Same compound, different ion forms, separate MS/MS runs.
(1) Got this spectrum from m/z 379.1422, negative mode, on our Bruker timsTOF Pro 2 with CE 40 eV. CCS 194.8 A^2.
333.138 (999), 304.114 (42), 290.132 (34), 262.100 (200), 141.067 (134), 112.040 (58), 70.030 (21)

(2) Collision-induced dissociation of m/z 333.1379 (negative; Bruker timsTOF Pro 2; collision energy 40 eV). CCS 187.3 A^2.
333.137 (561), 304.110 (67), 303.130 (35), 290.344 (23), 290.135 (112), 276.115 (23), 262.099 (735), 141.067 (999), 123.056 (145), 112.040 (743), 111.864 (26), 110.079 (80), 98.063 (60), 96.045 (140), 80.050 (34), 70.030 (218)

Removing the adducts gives 334.1440 from 379.1422 as [M+HCOO]-, 334.1452 from 333.1379 as [M-H]-.
FORMULA: C18H23ClN2O2
FRAGMENTS: from the [M-H]- precursor, 262.099 C15H17ClNO-; 141.067 C6H9N2O2-; 123.056 C6H7N2O-; 112.040 C5H6NO2-; 70.030 C3H4NO-
SMILES: O=C1CCC(C(=O)NC2CCCC(c3cccc(Cl)c3)C2)CN1
